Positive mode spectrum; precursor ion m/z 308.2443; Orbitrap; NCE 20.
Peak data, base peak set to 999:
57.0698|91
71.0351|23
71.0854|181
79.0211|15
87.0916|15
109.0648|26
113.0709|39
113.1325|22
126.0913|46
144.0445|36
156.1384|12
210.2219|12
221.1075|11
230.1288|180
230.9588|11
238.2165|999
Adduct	[M+H]+
Precursor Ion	C16H30N5O+
Formula	C16H29N5O
Smiles	CC(C)CCCC(C)NC(=O)C1(n2cnnn2)CCCCC1
